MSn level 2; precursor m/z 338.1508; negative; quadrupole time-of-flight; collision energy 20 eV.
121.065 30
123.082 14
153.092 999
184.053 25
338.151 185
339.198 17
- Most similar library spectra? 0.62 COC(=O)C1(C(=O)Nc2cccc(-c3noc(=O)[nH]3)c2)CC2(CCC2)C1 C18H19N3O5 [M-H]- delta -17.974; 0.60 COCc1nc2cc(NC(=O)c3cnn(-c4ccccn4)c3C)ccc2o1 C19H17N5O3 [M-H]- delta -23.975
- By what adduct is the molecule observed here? [M-H]-
- Formula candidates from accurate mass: C19H21N3O3 (-0.6 ppm), C13H27Cl2N5O (-3.5 ppm), C16H31Cl2NS (+7.8 ppm); 46 CHNOPSFCl formulas within 10 ppm
- What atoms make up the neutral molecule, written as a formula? C19H21N3O3
- Calculated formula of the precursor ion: C19H20N3O3-
- Mass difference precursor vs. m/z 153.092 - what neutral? C10H7N3O
- double_bond_equivalents: 11
- Compound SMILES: COC(=O)C1(C(=O)Nc2cnn(-c3ccccc3)c2)CC2(CCC2)C1
